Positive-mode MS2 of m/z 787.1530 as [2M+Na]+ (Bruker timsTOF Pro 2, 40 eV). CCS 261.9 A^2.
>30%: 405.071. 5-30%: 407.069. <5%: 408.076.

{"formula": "C17H19FN2O3S2", "rdbe": "9"}
